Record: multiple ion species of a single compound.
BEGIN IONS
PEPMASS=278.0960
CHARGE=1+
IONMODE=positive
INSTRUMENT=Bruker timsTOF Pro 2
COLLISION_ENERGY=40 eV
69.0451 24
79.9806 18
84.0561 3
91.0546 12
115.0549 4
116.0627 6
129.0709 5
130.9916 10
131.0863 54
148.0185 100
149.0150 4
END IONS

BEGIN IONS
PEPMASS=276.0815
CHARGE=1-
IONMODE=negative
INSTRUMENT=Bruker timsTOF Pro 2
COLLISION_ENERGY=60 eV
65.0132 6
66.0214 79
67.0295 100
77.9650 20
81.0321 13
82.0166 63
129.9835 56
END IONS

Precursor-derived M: 277.0887 from 278.0960 as [M+H]+; 277.0888 from 276.0815 as [M-H]-.
Formula: C13H15N3O2S. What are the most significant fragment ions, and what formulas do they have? from the [M+H]+ precursor, 131.0863 C10H11+, 130.9916 C3H3N2O2S+, 91.0546 C7H7+, 79.9806 H2NO2S+, 69.0451 C3H5N2+. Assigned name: N-(5-methyl-2,3-dihydro-1H-inden-1-yl)-1H-pyrazole-4-sulfonamide. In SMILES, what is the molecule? c1[nH]ncc1S(=O)(=O)NC1CCc2cc(C)ccc21.
